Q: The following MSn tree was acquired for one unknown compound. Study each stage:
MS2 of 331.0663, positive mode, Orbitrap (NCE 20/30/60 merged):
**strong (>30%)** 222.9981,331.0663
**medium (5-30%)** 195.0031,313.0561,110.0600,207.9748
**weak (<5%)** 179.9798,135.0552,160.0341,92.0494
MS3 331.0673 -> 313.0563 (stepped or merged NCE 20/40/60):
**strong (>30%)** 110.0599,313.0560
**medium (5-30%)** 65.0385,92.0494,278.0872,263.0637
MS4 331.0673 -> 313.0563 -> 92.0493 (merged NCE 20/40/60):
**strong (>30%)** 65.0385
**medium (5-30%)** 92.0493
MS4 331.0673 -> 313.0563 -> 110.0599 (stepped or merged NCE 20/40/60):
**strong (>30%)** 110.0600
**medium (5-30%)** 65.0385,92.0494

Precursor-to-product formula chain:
C17H16ClN2OS+ -(H2O)-> C17H14ClN2S+ -(C11H8ClNS)-> C6H6N+
Adduct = [M+H]+
Formula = C17H15ClN2OS
Smiles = CCc1ccc2c(Cl)c(C(=O)NCc3ccccn3)sc2c1
